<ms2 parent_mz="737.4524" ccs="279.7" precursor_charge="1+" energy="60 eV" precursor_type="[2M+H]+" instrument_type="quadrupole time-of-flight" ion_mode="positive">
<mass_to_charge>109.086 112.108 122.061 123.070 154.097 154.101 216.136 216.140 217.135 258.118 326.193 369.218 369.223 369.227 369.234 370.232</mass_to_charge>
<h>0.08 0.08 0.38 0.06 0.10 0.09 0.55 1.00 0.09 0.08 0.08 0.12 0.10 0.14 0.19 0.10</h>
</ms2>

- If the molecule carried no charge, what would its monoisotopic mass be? 368.2212
- So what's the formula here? C21H28N4O2
- Determine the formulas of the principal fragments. 217.135 C13H17N2O+; 216.140 C14H18NO+; 123.070 C7H9NO+; 122.061 C7H8NO+
- Structure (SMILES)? Cc1nn(C)cc1CC(=O)NC1CC2(CCN(C)CC2)Oc2ccccc21
